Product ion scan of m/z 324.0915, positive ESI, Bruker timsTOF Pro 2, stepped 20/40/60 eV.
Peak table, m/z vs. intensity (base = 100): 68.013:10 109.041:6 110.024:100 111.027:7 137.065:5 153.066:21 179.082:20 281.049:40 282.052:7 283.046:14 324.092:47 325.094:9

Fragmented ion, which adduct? [M+H]+. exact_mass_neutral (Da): 323.0837. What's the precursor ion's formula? C15H16ClFN3O2+. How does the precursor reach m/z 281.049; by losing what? C2H5N. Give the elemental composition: C15H15ClFN3O2. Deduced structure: o1cnc(C(=O)N2CCN(c3ccc(F)cc3Cl)CC2)c1C.
